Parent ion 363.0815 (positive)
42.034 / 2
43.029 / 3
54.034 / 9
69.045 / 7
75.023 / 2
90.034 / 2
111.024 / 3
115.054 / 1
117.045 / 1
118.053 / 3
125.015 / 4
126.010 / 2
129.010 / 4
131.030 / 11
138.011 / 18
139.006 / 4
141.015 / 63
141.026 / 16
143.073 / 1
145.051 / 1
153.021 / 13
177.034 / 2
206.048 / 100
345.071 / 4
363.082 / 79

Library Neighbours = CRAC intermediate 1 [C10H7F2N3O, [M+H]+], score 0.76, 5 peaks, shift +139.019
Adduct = [M+H]+
Formula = C17H13ClF2N4O
Fragments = 345.071 C17H12ClF2N4+, 206.048 C10H9ClN3+, 141.015 C7H3F2O+, 125.015 C7H6Cl+, 54.034 C3H4N+
Neutral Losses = H2O (water) to 345.071
Diagnostic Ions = 125.015 = chlorobenzyl
Smiles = O=C(NCCc1nc(-c2ccc(Cl)cc2)n[nH]1)c1cc(F)cc(F)c1
Instrument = Orbitrap ID-X, MSn scans merged into one pseudo-MS2
Collision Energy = NCE 15/20/40/60 merged
